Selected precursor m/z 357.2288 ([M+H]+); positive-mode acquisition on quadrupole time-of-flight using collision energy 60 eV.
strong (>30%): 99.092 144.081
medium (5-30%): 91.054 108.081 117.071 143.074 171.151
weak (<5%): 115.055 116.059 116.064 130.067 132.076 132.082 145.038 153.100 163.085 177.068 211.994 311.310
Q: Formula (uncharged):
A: C20H28N4O2
Q: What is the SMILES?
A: O=C(NCCc1cc2ccccc2[nH]1)N1CCN(C2CCOCC2)CC1
